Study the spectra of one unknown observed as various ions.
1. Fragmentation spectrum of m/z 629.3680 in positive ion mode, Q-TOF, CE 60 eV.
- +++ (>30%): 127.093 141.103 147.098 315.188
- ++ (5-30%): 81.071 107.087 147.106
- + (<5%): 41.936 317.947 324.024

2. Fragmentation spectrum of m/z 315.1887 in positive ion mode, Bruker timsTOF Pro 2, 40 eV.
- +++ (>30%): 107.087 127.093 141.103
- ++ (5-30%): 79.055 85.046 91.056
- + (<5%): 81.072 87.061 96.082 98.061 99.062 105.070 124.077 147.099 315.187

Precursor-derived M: 314.1804 from 629.3680 as [2M+H]+; 314.1814 from 315.1887 as [M+H]+.
Q: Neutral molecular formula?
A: C16H24F2N2O2
Q: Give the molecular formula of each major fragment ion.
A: from the [2M+H]+ precursor, 315.188 C16H25F2N2O2+, 147.098 C8H13F2+, 141.103 C7H13N2O+, 127.093 C8H12F+, 81.071 C6H9+
Q: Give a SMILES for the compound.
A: CCC1(C(=O)N2CCCC3C(=O)NCC32)CCC(F)(F)CC1
